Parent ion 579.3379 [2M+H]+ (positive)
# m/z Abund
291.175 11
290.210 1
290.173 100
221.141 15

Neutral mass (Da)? 289.1651. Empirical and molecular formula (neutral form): C13H19N7O. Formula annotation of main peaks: 290.173 C13H20N7O+; 221.141 C11H17N4O+. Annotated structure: COc1c(N)ncnc1N1CCC(Cn2cnnc2)CC1. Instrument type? Bruker timsTOF Pro 2. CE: 20 eV. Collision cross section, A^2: 224.9.
